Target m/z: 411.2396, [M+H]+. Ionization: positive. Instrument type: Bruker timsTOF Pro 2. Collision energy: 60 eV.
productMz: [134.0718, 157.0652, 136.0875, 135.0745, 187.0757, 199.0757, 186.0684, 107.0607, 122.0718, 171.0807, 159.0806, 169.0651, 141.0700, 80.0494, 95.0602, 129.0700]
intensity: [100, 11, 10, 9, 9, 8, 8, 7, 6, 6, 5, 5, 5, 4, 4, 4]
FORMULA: C23H30N4O3
FRAGMENTS: 199.0757 C13H11O2+, 187.0757 C12H11O2+, 157.0652 C11H9O+, 136.0875 C7H10N3+, 134.0718 C7H8N3+
SMILES: COCc1nc2n(n1)CC(NC(=O)C1CC13CCOc1ccc(C(C)C)cc13)CC2
